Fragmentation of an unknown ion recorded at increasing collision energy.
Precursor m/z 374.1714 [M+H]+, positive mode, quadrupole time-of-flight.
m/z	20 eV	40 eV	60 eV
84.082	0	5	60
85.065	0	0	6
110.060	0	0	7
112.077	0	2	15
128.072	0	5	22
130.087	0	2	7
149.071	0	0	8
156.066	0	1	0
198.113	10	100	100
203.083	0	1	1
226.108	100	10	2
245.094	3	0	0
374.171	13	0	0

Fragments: 198.113 C10H16NO3+; 128.072 C6H10NO2+; 112.077 C6H10NO+; 84.082 C5H10N+
Formula: C19H23N3O5
Smiles: COc1ccc(-c2noc(CCCC(=O)N3CCC(C)(C(=O)O)C3)n2)cc1
Name: 1-{4-[3-(4-methoxyphenyl)-1,2,4-oxadiazol-5-yl]butanoyl}-3-methylpyrrolidine-3-carboxylic acid
